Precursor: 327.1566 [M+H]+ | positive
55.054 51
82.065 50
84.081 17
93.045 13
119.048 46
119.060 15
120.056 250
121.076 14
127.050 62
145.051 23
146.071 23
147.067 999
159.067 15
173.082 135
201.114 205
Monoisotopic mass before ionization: 326.1491
Formula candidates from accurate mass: C18H21F3O2 (-0.1 ppm), C16H18N6O2 (+0.6 ppm), C15H22F4O3 (-3.6 ppm); 25 CHNOPSFCl formulas within 5 ppm
Q: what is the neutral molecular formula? C16H18N6O2
2D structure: COc1cnc(OC2CCN(c3ccc4nccn4n3)CC2)nc1
Instrument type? Orbitrap ID-X
Energy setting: NCE 60
